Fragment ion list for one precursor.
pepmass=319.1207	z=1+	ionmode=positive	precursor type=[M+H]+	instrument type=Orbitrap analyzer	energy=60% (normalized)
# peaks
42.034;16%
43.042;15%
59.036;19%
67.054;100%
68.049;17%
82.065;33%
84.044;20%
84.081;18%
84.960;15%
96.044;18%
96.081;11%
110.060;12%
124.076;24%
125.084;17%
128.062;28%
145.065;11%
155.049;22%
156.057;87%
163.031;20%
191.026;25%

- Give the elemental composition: C17H19ClN2O2
- Which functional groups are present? amide, primary amine, benzene ring, aryl chloride
- Compound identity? N-(2-amino-2-cyclopropylethyl)-2-[(4-chloronaphthalen-1-yl)oxy]acetamide
- Structure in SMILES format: NC(CNC(=O)COc1ccc(Cl)c2ccccc12)C1CC1
